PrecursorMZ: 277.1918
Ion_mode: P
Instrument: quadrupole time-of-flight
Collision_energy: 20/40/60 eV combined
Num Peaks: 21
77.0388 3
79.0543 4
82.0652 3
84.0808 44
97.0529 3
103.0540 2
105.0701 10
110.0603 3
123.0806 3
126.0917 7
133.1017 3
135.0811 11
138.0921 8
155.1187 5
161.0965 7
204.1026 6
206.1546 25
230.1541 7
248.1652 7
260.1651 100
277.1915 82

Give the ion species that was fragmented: [M+H]+. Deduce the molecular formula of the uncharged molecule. C16H24N2O2. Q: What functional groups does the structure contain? amide; primary amine; benzene ring; piperidine. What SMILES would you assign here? c1cc(C)c(C)cc1OC1CCN(C(=O)CCN)CC1. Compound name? 3-amino-1-[4-(3,4-dimethylphenoxy)piperidin-1-yl]propan-1-one.
